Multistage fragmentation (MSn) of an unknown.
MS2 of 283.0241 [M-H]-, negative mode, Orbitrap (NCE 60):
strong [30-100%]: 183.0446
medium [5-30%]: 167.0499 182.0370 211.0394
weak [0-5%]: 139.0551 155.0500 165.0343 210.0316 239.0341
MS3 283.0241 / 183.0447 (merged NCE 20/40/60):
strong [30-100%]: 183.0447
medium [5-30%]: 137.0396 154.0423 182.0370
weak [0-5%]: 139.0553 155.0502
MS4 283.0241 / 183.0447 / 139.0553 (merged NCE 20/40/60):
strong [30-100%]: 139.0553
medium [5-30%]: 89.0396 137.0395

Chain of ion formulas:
C15H7O6-, minus C3O4 gives C12H7O2-, minus CO2 gives C11H7-
1. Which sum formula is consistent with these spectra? C15H8O6
2. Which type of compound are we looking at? Benzenoids > Anthracenes > Anthracenecarboxylic acids and derivatives
3. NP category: Polyketides / Polycyclic aromatic polyketides
4. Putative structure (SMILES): O=C(O)c1cc(O)c2c(c1)C(=O)c1cccc(O)c1C2=O
5. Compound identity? Rhein
